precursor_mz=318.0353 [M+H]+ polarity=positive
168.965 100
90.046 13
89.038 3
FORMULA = C13H12BrN5
PRECURSOR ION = C13H13BrN5+
FRAGMENTS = 168.965 C7H6Br+, 90.046 C7H6+
NAME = N-[(3-bromophenyl)methyl]-1-methyl-1H-pyrazolo[3,4-d]pyrimidin-4-amine
SMILES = Cn1ncc2c(NCc3cccc(Br)c3)ncnc21
INSTRUMENT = Orbitrap ID-X
COLLISION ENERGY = NCE 60%
